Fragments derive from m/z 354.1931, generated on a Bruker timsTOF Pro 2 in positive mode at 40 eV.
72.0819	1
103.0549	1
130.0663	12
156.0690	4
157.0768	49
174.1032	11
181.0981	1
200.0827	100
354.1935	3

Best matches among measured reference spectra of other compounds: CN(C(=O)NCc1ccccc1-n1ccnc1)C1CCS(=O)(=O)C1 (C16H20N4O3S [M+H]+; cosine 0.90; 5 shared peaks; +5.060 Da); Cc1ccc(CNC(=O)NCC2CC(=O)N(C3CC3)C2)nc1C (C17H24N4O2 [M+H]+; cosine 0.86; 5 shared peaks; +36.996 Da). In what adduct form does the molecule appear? [M+H]+. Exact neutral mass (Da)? 353.1852. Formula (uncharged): C19H23N5O2. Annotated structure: O=C(NCc1ccccc1-n1ccnc1)NCC1CC(=O)N(C2CC2)C1.
